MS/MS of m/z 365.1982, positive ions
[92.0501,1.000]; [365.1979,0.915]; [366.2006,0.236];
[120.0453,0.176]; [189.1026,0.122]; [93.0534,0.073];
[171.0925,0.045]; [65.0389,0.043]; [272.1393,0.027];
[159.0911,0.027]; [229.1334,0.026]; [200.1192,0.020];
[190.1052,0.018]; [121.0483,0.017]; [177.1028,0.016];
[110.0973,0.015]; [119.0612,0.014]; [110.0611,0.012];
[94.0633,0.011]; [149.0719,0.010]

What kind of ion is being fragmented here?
[M+H]+
Molecular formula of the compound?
C21H24N4O2
Annotated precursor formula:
C21H25N4O2+
Exercise: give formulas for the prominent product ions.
189.1026 C11H13N2O+, 171.0925 C11H11N2+, 120.0453 C7H6NO+, 92.0501 C6H6N+, 65.0389 C5H5+
Putative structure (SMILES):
Cc1cccc(C(=O)N2CCC(N(C(=O)c3cccc(C)n3)C3CC3)C2)n1
MS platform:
Bruker timsTOF Pro 2
Energy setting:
20/40/60 eV combined
CCS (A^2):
183.4
